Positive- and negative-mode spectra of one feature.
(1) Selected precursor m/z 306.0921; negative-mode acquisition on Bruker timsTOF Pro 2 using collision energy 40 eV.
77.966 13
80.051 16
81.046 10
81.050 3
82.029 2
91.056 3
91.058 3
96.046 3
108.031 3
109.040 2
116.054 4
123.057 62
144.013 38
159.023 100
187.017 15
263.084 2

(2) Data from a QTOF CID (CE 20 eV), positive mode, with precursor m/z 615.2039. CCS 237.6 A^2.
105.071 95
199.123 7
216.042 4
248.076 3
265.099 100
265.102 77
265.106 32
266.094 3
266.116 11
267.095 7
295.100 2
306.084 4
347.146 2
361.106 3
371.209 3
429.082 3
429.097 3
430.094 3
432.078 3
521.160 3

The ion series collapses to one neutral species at 307.0994 from 306.0921 as [M-H]-; 307.0983 from 615.2039 as [2M+H]+.
formula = C14H17N3O3S
fragments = from the [2M+H]+ precursor, 265.099 C13H17N2O2S+, 248.076 C13H14NO2S+, 105.071 C8H9+
smiles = Cc1ccc(CNS(=O)(=O)c2cc(C(N)=O)n(C)c2)cc1
